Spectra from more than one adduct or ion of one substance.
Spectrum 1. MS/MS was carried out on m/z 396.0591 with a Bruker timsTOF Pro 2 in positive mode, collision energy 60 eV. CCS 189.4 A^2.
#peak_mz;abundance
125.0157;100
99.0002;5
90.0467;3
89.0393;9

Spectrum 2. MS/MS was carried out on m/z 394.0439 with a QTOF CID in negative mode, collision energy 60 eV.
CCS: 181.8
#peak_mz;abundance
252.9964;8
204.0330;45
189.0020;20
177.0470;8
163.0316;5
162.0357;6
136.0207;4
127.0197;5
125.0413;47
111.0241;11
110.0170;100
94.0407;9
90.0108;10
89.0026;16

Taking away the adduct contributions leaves 395.0518 from 396.0591 as [M+H]+, 395.0512 from 394.0439 as [M-H]-.
Q: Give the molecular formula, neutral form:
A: C17H15ClFN3O3S
Q: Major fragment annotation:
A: from the [M-H]- precursor, 204.0330 C10H7ClN3-; 125.0413 C7H6FO-; 94.0407 C4H4N3-; 89.0026 C6HO-
Q: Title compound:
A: N-{1-[(4-chlorophenyl)methyl]-1H-pyrazol-5-yl}-4-fluoro-3-methoxybenzene-1-sulfonamide
Q: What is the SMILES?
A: COc1cc(S(=O)(=O)Nc2ccnn2Cc2ccc(Cl)cc2)ccc1F
